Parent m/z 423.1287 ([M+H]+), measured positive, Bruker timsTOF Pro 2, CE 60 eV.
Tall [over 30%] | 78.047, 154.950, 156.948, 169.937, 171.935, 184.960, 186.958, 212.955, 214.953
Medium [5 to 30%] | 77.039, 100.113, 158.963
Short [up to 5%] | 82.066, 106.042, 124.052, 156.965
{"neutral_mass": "422.1205", "formula": "C20H27BrN2O3", "fragments": "212.955 C8H6BrO2+; 184.960 C7H6BrO+; 169.937 C6H3BrO+; 154.950 C6H4Br+; 78.047 C6H6+", "smiles": "COc1ccc(Br)c(C(=O)N2CCC(C(=O)N3CCCCCC3)CC2)c1"}
